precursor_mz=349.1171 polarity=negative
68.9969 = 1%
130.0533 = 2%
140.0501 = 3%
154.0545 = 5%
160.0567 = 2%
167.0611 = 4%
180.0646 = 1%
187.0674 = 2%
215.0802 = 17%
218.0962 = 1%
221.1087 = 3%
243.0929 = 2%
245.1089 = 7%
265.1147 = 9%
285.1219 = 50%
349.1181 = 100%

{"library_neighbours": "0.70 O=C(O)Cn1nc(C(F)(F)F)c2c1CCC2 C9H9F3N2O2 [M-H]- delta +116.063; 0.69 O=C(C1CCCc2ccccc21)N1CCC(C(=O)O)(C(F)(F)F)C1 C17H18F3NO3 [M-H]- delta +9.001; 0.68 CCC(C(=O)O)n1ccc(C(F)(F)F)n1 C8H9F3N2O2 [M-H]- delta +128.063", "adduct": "[M-H]-", "formula": "C18H17F3N2O2", "fragments": "265.1147 C17H14FN2-; 245.1089 C17H13N2-; 215.0802 C10H10F3N2-", "smiles": "O=C(O)c1cccc(CNc2ccc3c(c2)CN(CC(F)(F)F)C3)c1", "instrument": "Bruker timsTOF Pro 2", "collision_energy": "stepped 20/40/60 eV", "ccs": "183.3"}
